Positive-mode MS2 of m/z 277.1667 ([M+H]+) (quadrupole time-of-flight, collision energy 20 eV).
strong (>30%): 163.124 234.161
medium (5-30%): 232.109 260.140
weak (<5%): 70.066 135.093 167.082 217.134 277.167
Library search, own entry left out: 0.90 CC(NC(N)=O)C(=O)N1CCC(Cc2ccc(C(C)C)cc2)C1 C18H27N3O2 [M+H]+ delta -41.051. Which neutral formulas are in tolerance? C14H20N4O2 (+2.9 ppm), C13H25ClN2O2 (-3.7 ppm), C14H28OS2 (+4.6 ppm), C9H20F4N4O (+7.6 ppm), C11H24N4O2S (-9.3 ppm); 9 CHNOPSFCl formulas within 10 ppm. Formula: C14H20N4O2. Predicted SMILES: CC(NC(N)=O)C(=O)N1CCC(Nc2ccccc2)C1. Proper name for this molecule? {1-oxo-1-[3-(phenylamino)pyrrolidin-1-yl]propan-2-yl}urea.
